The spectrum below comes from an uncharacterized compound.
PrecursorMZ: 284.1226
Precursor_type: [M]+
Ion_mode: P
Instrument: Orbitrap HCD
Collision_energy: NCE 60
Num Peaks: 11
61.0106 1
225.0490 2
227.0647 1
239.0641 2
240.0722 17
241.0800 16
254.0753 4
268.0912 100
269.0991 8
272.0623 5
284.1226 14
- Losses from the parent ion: CH3 (a methyl radical) to 269.0991
- Which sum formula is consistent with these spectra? C16H18N3S+
- What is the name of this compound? 3-N,3-N,7-N,7-N-tetramethylphenothiazin-5-ium-3,7-diamine
- Putative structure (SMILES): CN(C)c1ccc2nc3ccc(=[N+](C)C)cc-3sc2c1
